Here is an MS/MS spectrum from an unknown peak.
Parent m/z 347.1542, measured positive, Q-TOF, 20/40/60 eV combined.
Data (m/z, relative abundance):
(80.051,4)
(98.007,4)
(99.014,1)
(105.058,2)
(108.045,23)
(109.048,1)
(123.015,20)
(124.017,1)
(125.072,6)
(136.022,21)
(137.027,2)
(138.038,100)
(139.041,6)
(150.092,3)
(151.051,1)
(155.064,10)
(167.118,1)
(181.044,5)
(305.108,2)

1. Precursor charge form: [M+H]+
2. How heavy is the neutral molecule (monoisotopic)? 346.1463
3. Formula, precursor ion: C17H23N4O2S+
4. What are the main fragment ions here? 155.064 C7H11N2S+, 138.038 C7H8NS+, 136.022 C7H6NS+, 123.015 C6H5NS+, 108.045 C6H6NO+
5. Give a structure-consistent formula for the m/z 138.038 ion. C7H8NS+
6. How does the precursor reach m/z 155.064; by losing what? C10H12N2O2
7. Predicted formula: C17H22N4O2S
8. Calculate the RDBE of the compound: 9
9. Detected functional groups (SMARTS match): urea; pyridine; thiazole
10. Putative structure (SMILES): CC(C)Oc1ncccc1CNC(=O)NC(c1nccs1)C1CC1
